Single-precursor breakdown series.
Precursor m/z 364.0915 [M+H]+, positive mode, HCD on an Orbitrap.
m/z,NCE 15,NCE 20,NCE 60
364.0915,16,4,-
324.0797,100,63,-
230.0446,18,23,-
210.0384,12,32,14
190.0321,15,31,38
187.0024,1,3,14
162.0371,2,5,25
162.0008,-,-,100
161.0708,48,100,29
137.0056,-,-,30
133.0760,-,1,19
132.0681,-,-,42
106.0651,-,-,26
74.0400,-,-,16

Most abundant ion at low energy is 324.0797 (C17H14N3O2S+); at high energy it is 162.0008 (C8H4NOS+).
Question: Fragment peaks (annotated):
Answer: 324.0797 C17H14N3O2S+, 230.0446 C10H10F2NOS+, 210.0384 C10H9FNOS+, 190.0321 C10H8NOS+, 187.0024 C8H5F2OS+, 162.0371 C9H8NS+, 162.0008 C8H4NOS+, 161.0708 C9H9N2O+
Question: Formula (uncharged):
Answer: C17H15F2N3O2S
Question: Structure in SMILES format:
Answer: O=C(NCCn1cc(-c2ccoc2)cn1)c1ccccc1SC(F)F
